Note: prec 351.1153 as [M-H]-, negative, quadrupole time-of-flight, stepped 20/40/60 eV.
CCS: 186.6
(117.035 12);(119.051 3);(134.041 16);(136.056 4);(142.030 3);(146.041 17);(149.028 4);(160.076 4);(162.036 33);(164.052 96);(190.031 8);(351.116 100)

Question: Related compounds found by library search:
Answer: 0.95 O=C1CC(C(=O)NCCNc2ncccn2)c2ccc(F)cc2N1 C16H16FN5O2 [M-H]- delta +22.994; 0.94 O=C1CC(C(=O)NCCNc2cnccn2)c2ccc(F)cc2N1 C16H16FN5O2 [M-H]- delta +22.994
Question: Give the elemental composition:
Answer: C20H17FN2O3
Question: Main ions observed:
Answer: 190.031 C10H5FNO2-, 164.052 C9H7FNO-, 162.036 C9H5FNO-, 160.076 C10H10NO-, 149.028 C8H4FNO-, 146.041 C9H5FN-, 136.056 C8H7FN-, 134.041 C8H5FN-
Question: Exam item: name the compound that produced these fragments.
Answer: N-[1-(1-benzofuran-2-yl)ethyl]-7-fluoro-2-oxo-1,2,3,4-tetrahydroquinoline-4-carboxamide
Question: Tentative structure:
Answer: CC(NC(=O)C1CC(=O)Nc2cc(F)ccc21)c1cc2ccccc2o1
